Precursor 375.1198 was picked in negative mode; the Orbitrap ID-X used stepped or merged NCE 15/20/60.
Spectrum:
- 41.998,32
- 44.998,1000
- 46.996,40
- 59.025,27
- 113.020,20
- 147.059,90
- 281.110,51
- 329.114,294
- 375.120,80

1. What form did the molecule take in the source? [M+HCOO]-
2. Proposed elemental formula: C15H20F2N2O2S
3. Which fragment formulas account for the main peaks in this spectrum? 329.114 C15H19F2N2O2S-, 281.110 C14H15F2N2O2-, 147.059 C5H11N2OS-
4. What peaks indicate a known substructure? 41.998 = cyanate
5. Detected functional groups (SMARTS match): urea, thioether, benzene ring, aryl fluoride
6. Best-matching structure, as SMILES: CSCC(C)NC(=O)NC1CCOC1c1ccc(F)c(F)c1
